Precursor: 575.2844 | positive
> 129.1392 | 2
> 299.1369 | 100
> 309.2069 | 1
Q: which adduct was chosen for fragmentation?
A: [2M+Na]+
Q: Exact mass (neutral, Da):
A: 276.1474
Q: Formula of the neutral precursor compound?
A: C15H20N2O3
Q: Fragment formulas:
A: 299.1369 C15H20N2NaO3+
Q: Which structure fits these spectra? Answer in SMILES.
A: O=C(NC1CCOC12CCCC2)c1cc(C2CC2)no1
Q: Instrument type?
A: Bruker timsTOF Pro 2
Q: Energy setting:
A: 40 eV
Q: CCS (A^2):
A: 247.0
